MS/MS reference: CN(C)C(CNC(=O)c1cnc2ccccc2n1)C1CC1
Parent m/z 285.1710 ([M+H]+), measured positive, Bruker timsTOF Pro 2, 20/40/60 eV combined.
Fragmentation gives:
67.0546 5
75.0234 2
102.0345 33
129.0455 100
157.0405 8
174.0665 4
186.0668 8
222.1030 7
240.1136 64
285.1711 14
Collision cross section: 171.0
